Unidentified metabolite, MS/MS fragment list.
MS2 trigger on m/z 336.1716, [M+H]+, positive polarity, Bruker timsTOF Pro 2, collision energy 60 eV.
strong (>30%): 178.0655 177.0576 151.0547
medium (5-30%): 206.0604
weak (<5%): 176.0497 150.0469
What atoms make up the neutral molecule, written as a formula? C20H21N3O2
SMILES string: CNC(=O)C(C)(C)CNC(=O)c1ccccc1-c1ccccc1C#N
Record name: 3-({2'-cyano-[1,1'-biphenyl]-2-yl}formamido)-N,2,2-trimethylpropanamide
